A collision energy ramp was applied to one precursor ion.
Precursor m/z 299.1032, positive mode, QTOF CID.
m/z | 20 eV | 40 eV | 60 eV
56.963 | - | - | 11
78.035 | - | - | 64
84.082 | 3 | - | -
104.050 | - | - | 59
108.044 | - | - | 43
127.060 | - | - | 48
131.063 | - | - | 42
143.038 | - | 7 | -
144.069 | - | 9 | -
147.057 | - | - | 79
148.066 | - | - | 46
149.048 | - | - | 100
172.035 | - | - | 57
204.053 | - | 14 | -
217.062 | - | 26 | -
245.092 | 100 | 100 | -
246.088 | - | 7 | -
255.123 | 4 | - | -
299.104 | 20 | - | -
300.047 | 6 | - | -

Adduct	[M+H-NH3]+
Fragments	245.092 C13H13N2O3+; 217.062 C11H9N2O3+; 204.053 C10H8N2O3+
Formula	C16H17N3O4
Smiles	NC(=O)CCn1nc(-c2ccc3c(c2)OCCCO3)ccc1=O
